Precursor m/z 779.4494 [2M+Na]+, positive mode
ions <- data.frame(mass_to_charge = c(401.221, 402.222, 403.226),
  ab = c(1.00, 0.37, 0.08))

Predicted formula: C24H30N2O2
Instrument: Bruker timsTOF Pro 2
CE: 60 eV
Collision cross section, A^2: 275.7
